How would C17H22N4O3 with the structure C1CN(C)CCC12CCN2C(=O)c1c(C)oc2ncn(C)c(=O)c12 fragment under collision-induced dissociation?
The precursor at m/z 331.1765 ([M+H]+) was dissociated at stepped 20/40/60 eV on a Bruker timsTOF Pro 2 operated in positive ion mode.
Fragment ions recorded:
• 124.1127/252
• 150.0193/70
• 191.0463/1000
• 208.0723/66
• 209.0586/51
• 220.0723/442
• 288.1350/98
• 331.1774/568
Ion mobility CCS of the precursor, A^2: 176.1
